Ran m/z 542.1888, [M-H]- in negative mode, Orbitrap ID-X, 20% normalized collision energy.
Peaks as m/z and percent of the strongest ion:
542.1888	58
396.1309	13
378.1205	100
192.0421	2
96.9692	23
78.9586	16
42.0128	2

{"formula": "C23H34N3O10P", "groups": "carboxylic acid, amide, alcohol, benzene ring, indole", "smiles": "CC(C)CC(NP(=O)(O)OC1OC(C)C(O)C(O)C1O)C(=O)NC(Cc1c[nH]c2ccccc12)C(=O)O", "name": "phosphoramidon"}
